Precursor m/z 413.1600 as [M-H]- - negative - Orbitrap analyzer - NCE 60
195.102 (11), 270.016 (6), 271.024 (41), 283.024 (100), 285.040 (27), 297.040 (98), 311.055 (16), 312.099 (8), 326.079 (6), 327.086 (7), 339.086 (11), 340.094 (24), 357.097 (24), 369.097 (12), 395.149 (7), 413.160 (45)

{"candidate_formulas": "C11H26F4N6O4S (+0.1 ppm), C23H26O7 (-1.4 ppm), C18H29F3O5S (-3.6 ppm), C24H22N4O3 (-4.6 ppm), C23H30Cl2F2 (-4.8 ppm); 77 CHNOPSFCl formulas within 5 ppm", "formula": "C23H26O7", "fragments": "357.097 C19H17O7-; 340.094 C19H16O6-; 339.086 C19H15O6-; 311.055 C17H11O6-; 297.040 C16H9O6-; 285.040 C15H9O6-; 283.024 C15H7O6-; 271.024 C14H7O6-", "neutral_losses": "C4H8 (butene) to 357.097", "rdbe": "11", "class": "Organoheterocyclic compounds > Benzopyrans", "np_class": "Shikimates and Phenylpropanoids > Xanthones", "name": "Garcinone C", "smiles": "CC(C)=CCc1c(O)cc2oc3cc(O)c(O)c(CCC(C)(C)O)c3c(=O)c2c1O", "main_genus": "Garcinia"}
